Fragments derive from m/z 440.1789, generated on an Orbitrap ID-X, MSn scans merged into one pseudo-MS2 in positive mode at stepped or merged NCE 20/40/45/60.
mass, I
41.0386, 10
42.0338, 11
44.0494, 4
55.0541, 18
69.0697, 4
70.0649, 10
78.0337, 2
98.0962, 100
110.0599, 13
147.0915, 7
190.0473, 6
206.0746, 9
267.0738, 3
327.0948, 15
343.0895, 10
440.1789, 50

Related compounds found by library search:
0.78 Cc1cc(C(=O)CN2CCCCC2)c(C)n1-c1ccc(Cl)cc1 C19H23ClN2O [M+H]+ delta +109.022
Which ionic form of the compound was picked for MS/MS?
[M+H]+
Neutral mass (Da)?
439.1719
Write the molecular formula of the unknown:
C21H24F3N3O4
Annotate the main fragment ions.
343.0895 C15H14F3N2O4+, 327.0948 C15H14F3N2O3+, 110.0599 C6H8NO+, 98.0962 C6H12N+, 70.0649 C4H8N+, 55.0541 C4H7+, 42.0338 C2H4N+, 41.0386 C3H5+
SMILES:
COc1cn(CC(=O)Nc2ccc(OC(F)(F)F)cc2)c(CN2CCCCC2)cc1=O
